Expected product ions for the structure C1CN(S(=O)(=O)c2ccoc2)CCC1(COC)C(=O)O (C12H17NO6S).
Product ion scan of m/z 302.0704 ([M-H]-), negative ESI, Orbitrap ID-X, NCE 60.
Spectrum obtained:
dominant (> 30 %):
63.9618 [O2S-] / 67.0183 [C4H3O-] / 130.9801 [C4H3O3S-] / 64.9697 [HO2S-] / 145.9910 [C4H4NO3S-]
intermediate (5–30 %):
65.0027 [C4HO-] / 94.0656 [C6H8N-] / 77.9649 [NO2S-] / 129.9723 [C4H2O3S-]
minor (≤ 5 %):
66.0105 [C4H2O-] / 53.0027 [C3HO-] / 92.0500 [C6H6N-]
